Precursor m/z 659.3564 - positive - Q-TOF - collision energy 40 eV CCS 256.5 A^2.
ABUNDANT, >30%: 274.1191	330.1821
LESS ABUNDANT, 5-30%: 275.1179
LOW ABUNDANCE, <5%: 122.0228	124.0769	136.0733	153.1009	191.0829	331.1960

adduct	[2M+H]+
formula	C18H23N3O3
fragments	330.1821 C18H24N3O3+; 274.1191 C14H16N3O3+
smiles	Cc1cc(C2CCCN2C(=O)c2ccc(OCC(C)C)nc2)on1
name	5-[2-(3-methyl-1,2-oxazol-5-yl)pyrrolidine-1-carbonyl]-2-(2-methylpropoxy)pyridine
